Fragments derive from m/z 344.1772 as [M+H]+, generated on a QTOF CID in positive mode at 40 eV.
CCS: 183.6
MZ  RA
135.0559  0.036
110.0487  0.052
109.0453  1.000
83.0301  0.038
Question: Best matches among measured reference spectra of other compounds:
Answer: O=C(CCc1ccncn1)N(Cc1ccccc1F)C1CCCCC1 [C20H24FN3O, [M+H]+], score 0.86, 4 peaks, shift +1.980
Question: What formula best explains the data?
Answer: C19H22FN3O2
Question: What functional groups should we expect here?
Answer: amide; benzene ring; pyrazole; aryl fluoride
Question: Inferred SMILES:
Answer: O=C(c1cc(C2CC2)[nH]n1)N(Cc1ccc(F)cc1)C1CCOCC1
